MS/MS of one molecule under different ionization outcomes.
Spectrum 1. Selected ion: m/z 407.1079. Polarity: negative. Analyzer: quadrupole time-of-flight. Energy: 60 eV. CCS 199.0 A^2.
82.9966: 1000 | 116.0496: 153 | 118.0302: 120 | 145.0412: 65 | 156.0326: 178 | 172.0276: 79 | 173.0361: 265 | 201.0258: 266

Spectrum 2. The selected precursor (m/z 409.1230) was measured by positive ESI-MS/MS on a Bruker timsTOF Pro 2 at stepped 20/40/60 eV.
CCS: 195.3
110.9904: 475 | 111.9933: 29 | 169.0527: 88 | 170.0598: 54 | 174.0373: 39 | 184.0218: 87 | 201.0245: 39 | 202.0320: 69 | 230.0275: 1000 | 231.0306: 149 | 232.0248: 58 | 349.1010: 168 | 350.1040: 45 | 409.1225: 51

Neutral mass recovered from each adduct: 408.1152 from 407.1079 as [M-H]-, 408.1157 from 409.1230 as [M+H]+.
Formula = C22H20N2O4S
Fragments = from the [M-H]- precursor, 201.0258 C11H7NOS-, 145.0412 C8H5N2O-, 118.0302 C7H4NO-, 116.0496 C8H6N-, 82.9966 C4H3S-
Smiles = COC(=O)C(Cc1ccccc1)NC(=O)c1cccc(NC(=O)c2cccs2)c1
